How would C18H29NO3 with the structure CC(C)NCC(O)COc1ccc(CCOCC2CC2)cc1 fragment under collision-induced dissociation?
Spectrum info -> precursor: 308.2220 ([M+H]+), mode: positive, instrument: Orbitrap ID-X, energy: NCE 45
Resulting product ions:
55.054 (98), 56.050 (100), 72.081 (91), 74.060 (84), 98.097 (49), 116.107 (52), 121.065 (41), 133.065 (26)
